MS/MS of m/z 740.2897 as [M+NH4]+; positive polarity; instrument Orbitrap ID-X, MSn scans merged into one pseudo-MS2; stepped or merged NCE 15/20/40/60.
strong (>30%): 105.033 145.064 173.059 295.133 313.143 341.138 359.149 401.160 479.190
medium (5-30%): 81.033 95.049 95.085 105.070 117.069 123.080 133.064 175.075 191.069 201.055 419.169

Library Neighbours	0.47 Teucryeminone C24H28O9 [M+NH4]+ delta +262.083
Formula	C38H42O14
Class	Carboxylic acids and derivatives
Np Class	Terpenoids > Diterpenoids > Jatrophane diterpenoids
Smiles	C=C1C(OC(=O)c2ccccc2)C(O)C(=O)C(C)(C)C2OC2C(C)C(=O)C2(OC(C)=O)C(C1OC(=O)c1ccccc1)C(OC(C)=O)C(C)(O)C2O
Name	Kansuinine B
Reported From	Euphorbia kansui
